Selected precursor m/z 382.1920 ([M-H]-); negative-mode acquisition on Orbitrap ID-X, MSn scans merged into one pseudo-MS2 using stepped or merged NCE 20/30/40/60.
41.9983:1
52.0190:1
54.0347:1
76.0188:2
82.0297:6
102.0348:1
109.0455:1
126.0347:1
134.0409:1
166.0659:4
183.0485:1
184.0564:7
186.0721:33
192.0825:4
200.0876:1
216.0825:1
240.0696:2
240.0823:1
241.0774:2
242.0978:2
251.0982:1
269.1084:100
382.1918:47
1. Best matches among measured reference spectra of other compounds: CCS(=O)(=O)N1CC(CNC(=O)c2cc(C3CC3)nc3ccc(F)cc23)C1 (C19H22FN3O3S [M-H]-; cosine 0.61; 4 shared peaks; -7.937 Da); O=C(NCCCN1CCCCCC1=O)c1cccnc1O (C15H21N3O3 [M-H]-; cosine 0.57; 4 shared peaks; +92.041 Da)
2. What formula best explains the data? C22H26FN3O2
3. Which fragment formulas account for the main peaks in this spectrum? 192.0825 C11H11FNO-; 186.0721 C12H9FN-; 184.0564 C12H7FN-; 166.0659 C12H8N-; 82.0297 C4H4NO-
4. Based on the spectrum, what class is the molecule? Pyridines and derivatives / Phenylpyridines
5. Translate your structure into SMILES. Cc1c(F)cc(C(=O)NC2CC2)cc1-c1ccc(C(=O)NCC(C)(C)C)cn1
6. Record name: Losmapimod
